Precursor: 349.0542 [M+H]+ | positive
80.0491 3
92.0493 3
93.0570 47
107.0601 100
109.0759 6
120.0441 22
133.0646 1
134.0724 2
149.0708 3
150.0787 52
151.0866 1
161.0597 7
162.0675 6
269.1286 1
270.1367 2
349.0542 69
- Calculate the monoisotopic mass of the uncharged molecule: 348.0473
- Which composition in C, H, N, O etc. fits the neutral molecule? C16H17BrN2O2
- What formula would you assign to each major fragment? 162.0675 C10H10O2+; 161.0597 C10H9O2+; 150.0787 C8H10N2O+; 149.0708 C8H9N2O+; 120.0441 C7H6NO+; 109.0759 C6H9N2+; 107.0601 C6H7N2+; 93.0570 C6H7N+
- SMILES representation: Cc1cc(C)c(OCC(=O)NCc2cccnc2)c(Br)c1
- Instrument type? Orbitrap ID-X
- Which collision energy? merged NCE 20/30/60
